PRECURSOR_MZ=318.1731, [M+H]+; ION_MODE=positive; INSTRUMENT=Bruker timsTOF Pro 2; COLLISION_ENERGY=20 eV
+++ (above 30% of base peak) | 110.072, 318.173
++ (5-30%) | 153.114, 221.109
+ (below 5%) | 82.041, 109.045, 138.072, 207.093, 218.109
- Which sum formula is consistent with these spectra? C16H20FN5O
- Can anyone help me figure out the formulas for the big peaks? 221.109 C12H14FN2O+, 153.114 C7H13N4+, 138.072 C8H9FN+, 110.072 C5H8N3+, 109.045 C7H6F+
- Index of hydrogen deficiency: 9
- Structural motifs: lactam; secondary amine; benzene ring; aryl fluoride
- Annotation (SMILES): CCn1ncc(CNC2CCN(Cc3ccc(F)cc3)C2=O)n1
